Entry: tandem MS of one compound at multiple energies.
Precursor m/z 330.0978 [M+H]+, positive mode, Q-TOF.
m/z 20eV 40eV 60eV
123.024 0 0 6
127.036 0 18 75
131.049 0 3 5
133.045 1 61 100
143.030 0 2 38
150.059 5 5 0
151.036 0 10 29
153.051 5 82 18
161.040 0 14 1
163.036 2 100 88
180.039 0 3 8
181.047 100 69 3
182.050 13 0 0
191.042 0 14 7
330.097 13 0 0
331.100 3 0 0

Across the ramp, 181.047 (C10H7F2O+) is the base peak at the low end and 133.045 (C9H6F+) at the high end.
Question: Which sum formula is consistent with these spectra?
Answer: C15H17F2NO3S
Question: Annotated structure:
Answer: O=C(NC1CCCS(=O)(=O)C1)C1CC1c1cccc(F)c1F
